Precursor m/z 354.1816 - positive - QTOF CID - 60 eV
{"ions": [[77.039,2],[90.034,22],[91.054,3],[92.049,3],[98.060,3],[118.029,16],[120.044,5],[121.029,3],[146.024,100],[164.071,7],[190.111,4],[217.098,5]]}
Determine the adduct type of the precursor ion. [M+H]+
Fragment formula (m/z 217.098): C12H13N2O2+
Elemental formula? C20H23N3O3
Moieties: amide; benzene ring; pyrrolidine
Write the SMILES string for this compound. c1cc(NC(=O)c2noc3c2CCCCC3)ccc1C(=O)N1CCCC1
Compound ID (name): N-[4-(pyrrolidine-1-carbonyl)phenyl]-4H,5H,6H,7H,8H-cyclohepta[d][1,2]oxazole-3-carboxamide
